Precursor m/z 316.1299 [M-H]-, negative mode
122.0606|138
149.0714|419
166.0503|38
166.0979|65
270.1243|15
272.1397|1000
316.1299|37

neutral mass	317.1376
formula	C16H19N3O4
groups	carboxylic acid; amide; furan; pyrazole
smiles	c1(C)nn(C)cc1CCC(=O)N1CCc2occc2C1C(=O)O
instrument	Orbitrap ID-X
collision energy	20% (normalized)
